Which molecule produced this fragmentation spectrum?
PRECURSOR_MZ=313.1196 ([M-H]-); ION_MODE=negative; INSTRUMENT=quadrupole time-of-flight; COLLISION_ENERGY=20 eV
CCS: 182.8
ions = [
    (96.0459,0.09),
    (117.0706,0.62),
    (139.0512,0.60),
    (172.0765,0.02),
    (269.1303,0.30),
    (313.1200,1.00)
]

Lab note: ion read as [M-H]-, so M = 313.1196 + 1.0073 = 314.1269 Da.
50 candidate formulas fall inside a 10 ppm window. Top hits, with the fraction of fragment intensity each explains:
C17H18N2O4 +0.7 ppm, 100%
C10H18N8O2S -1.5 ppm, 100%
C14H19FN2O5 -2.9 ppm, 100%
Rather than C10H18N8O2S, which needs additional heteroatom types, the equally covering C17H18N2O4 is selected (+0.7 ppm, RDBE 10).
Can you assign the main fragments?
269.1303 C16H17N2O2-, loss of carbon dioxide (CO2)
139.0512 C6H7N2O2-, loss of C11H10O2
117.0706 C9H9-, loss of C8H8N2O4
96.0459 C5H6NO-, loss of C12H11NO3
With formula C17H18N2O4, the structure that explains the spectrum is O=C(c1oc(C)nc1C)N1CC(C(=O)O)C(c2ccccc2)C1.
